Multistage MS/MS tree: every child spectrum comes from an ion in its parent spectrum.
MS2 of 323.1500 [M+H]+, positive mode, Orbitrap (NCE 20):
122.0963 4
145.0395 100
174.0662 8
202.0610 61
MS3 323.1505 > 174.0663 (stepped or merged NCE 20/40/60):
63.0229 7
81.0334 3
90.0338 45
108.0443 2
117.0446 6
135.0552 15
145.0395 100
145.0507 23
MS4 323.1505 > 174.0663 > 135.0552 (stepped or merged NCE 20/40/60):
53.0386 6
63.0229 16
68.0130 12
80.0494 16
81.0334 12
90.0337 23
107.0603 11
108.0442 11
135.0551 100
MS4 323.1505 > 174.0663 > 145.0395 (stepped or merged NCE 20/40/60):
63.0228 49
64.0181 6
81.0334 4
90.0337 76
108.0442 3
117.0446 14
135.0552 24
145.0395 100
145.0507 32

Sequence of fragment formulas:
C18H19N4O2+ -(C9H11NO)-> C9H8N3O+ -(C2HN)-> C7H7N2O+
C18H19N4O2+ -(C9H11NO)-> C9H8N3O+ -(CH3N)-> C8H5N2O+
{"formula": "C18H18N4O2", "smiles": "Cc1cccc(C)c1NC(=O)CNC(=O)c1ccc2[nH]ncc2c1", "name": "N-(2,6-dimethylphenyl)-2-[(1H-indazol-5-yl)formamido]acetamide"}
